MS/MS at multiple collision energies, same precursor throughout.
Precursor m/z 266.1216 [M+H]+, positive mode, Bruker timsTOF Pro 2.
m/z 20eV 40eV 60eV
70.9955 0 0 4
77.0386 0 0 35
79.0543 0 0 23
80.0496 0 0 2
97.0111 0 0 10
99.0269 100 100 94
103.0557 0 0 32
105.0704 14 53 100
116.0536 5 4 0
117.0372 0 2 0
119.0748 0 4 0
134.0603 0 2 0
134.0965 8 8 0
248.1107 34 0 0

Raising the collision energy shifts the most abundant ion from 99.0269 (C5H7S+) to 105.0704 (C8H9+).
Question: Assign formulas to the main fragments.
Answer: 248.1107 C14H18NOS+, 105.0704 C8H9+, 103.0557 C8H7+, 99.0269 C5H7S+, 97.0111 C5H5S+, 79.0543 C6H7+, 77.0386 C6H5+
Question: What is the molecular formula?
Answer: C14H19NO2S
Question: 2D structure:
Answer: Cc1ccc(CC(=O)NCC2(O)CCSC2)cc1
Question: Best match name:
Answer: N-[(3-hydroxythiolan-3-yl)methyl]-2-(4-methylphenyl)acetamide
